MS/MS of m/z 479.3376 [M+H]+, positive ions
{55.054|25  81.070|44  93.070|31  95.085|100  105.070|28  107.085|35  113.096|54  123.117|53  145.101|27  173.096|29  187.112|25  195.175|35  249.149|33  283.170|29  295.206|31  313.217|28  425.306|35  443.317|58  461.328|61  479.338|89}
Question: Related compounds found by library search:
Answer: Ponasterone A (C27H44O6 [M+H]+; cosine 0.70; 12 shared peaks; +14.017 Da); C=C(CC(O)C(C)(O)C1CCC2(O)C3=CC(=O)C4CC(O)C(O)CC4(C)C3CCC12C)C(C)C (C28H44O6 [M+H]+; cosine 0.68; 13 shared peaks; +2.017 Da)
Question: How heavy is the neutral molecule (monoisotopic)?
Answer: 478.3294
Question: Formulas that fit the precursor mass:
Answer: C25H47FO7 (-0.5 ppm), C28H46O6 (+1.8 ppm), C23H48Cl2N6 (-3.0 ppm); 30 CHNOPSFCl formulas within 5 ppm
Question: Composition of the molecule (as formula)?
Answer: C28H46O6
Question: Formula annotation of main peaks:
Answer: 461.328 C28H45O5+, 443.317 C28H43O4+, 95.085 C7H11+
Question: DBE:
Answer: 6
Question: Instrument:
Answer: Orbitrap ID-X
Question: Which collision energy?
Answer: NCE 20/30/60 merged
